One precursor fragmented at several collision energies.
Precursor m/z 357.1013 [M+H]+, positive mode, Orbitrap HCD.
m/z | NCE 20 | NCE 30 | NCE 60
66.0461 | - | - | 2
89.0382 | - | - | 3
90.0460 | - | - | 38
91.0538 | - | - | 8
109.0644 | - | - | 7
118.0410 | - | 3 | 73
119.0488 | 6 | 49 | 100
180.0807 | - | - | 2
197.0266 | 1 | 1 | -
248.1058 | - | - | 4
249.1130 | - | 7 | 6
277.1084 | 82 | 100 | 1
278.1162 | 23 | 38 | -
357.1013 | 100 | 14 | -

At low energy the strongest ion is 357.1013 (C17H17N4O3S+), but at high energy 119.0488 (C8H7O+) outgrows it.
{"formula": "C17H16N4O3S", "smiles": "CS(=O)(=O)Cc1ccc(C(=O)Nc2cccc(-c3ncn[nH]3)c2)cc1"}
